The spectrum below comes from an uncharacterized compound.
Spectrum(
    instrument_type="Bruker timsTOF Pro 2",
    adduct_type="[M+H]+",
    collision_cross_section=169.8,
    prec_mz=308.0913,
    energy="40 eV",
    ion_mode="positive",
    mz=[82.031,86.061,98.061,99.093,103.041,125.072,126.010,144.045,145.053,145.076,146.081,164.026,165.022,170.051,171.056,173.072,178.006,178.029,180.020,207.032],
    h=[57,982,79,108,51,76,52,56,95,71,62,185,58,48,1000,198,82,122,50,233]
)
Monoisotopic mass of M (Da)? 307.0836
Molecular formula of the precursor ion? C13H15ClN5O2+
Which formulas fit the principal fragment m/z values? 103.041 C7H5N+, 86.061 C4H8NO+
Fragment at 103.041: C7H5N+
The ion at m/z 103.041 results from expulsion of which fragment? C6H10ClN4O2
Molecular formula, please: C13H14ClN5O2
How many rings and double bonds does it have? 9
Which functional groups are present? amide, benzene ring, aryl chloride
In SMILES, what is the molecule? Clc1cccc(NC(=O)c2cn(CC(=O)N(C)C)nn2)c1
